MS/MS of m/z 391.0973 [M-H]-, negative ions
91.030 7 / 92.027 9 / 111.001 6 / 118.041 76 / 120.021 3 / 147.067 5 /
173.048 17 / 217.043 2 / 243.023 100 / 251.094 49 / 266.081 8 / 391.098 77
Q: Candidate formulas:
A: C14H16F4N6OS (+0.9 ppm), C21H17ClN4O2 (+1.5 ppm), C19H13F5N4 (-3.7 ppm), C16H17ClF4N4O (+4.8 ppm), C12H22F2N2O8S (-4.9 ppm); 178 CHNOPSFCl formulas within 10 ppm
Q: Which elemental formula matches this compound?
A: C21H17ClN4O2
Q: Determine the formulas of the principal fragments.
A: 266.081 C14H10N4O2-; 251.094 C14H11N4O-; 173.048 C8H5N4O-; 118.041 C6H4N3-; 111.001 C6H4Cl-
Q: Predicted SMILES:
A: O=C(NCc1nnc2ccccn12)c1ccccc1OCc1ccc(Cl)cc1
Q: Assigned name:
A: 2-[(4-chlorophenyl)methoxy]-N-({[1,2,4]triazolo[4,3-a]pyridin-3-yl}methyl)benzamide
Q: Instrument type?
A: Bruker timsTOF Pro 2
Q: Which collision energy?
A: stepped 20/40/60 eV
Q: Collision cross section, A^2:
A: 190.4
